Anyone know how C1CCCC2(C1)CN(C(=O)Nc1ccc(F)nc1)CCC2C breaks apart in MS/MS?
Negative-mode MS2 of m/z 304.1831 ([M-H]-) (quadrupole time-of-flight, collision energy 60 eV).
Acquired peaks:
65.998|0.129
89.015|0.186
109.020|0.279
117.009|0.116
137.015|1.000
CCS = 184.7
